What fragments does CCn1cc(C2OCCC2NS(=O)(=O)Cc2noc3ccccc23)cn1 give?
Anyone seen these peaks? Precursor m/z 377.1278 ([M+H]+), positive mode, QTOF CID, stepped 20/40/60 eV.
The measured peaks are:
107.061 12 C6H7N2+
109.076 11 C6H9N2+
150.103 24 C8H12N3+
163.111 19
181.122 100
200.071 11
217.098 12
295.155 14
Ion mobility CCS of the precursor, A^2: 185.7
